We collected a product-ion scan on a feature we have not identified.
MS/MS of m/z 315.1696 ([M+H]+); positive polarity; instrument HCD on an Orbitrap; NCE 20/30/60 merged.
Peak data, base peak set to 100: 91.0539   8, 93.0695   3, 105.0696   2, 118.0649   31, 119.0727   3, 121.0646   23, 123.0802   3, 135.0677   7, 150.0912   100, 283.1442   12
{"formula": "C18H22N2O3", "smiles": "COc1ccccc1C(CNC(=O)Nc1cccc(C)c1)OC"}
